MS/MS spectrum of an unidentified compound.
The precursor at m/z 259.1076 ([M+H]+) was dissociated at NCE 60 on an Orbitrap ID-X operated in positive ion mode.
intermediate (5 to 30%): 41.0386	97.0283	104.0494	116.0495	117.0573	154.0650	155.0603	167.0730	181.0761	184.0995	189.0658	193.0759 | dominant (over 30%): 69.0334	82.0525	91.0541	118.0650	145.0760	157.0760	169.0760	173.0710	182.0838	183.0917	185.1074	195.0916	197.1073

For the [M+H]+ case the neutral comes to 259.1076 - 1.0073 = 258.1003 Da.
13 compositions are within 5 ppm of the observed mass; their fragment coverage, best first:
C14H14N2O3 -0.5 ppm, 98%
C8H15N6O2P +3.5 ppm, 82%
C9H15ClN6O +2.9 ppm, 31%
Evidence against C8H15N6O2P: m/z 195.0916 is matched only by C13H11N2+ from C14H14N2O3.
Given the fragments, C14H14N2O3 is the most plausible formula (-0.5 ppm; RDBE 9).
Given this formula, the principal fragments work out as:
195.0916 C13H11N2+, loss of CH4O3
183.0917 C12H11N2+, loss of C2H4O3
182.0838 C12H10N2+, loss of C2H5O3
173.0710 C10H9N2O+, loss of C4H6O2
169.0760 C11H9N2+, loss of C3H6O3
157.0760 C10H9N2+, loss of C4H6O3
145.0760 C9H9N2+, loss of C5H6O3
82.0525 C4H6N2+, loss of C10H9O3
69.0334 C4H5O+, loss of C10H10N2O2
Cleaved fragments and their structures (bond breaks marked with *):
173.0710 *OC(*)c1nccn1-c1ccccc1
157.0760 *C(*)c1nccn1-c1ccccc1
145.0760 *c1nccn1-c1ccccc1
69.0334 *C1CCOC1*
Verdict: c1cccc(-n2ccnc2C2OCCC2C(=O)O)c1 (formula C14H14N2O3).
